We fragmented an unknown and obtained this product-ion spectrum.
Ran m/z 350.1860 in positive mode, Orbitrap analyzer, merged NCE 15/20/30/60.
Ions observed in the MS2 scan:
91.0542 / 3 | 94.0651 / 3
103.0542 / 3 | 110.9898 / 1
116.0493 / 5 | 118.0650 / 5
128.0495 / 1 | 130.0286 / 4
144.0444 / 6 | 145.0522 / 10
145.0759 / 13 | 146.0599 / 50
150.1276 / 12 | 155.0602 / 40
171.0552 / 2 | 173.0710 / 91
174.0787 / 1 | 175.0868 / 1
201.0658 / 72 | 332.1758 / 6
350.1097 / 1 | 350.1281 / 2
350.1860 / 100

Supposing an [M+H]+ ion, M works out to 350.1860 - 1.0073 = 349.1787 Da.
Candidate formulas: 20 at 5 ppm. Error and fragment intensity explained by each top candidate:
C21H23N3O2 -0.9 ppm, 100%
C14H20FN9O +3.5 ppm, 76%
C18H24FN3O3 -4.1 ppm, 98%
C9H26F2N7O3P -4.5 ppm, 68%
Most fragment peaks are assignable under C21H23N3O2, so it is kept (-0.9 ppm, RDBE 12).
Going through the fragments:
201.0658 C11H9N2O2+, loss of C10H15N
173.0710 C10H9N2O+, loss of C11H15NO
155.0602 C10H7N2+, loss of C11H17NO2
146.0599 C9H8NO+, loss of C12H16N2O
145.0759 C9H9N2+, loss of C12H15NO2
With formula C21H23N3O2, the structure that explains the spectrum is CCCCc1ccc(NC(=O)Cc2nn(C)c(=O)c3ccccc23)cc1.
